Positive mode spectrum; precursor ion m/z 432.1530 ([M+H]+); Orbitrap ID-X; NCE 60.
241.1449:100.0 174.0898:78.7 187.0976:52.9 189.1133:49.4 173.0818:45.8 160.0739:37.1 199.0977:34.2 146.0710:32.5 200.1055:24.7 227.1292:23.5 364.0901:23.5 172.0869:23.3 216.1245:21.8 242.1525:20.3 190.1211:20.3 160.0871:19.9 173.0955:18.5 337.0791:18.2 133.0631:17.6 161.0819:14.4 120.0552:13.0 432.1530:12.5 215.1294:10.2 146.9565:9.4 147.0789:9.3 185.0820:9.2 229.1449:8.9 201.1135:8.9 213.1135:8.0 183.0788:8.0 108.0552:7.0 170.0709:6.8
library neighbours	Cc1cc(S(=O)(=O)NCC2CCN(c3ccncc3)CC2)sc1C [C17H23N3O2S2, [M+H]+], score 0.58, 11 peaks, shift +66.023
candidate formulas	C17H26N3O8P (-0.1 ppm), C18H19F2N9S (+1.2 ppm), C19H24ClF6NO (+1.5 ppm), C20H25N5O2S2 (+1.8 ppm), C25H19F2N3O2 (+2.8 ppm); 90 CHNOPSFCl formulas within 5 ppm
formula	C20H25N5O2S2
fragments	241.1449 C14H17N4+; 187.0976 C10H11N4+; 174.0898 C9H10N4+
smiles	O=S(=O)(c1cccs1)N1CCCC2(C1)Nc1cccnc1N=C2NC1CCCC1
name	(Chimeric precursor selection)
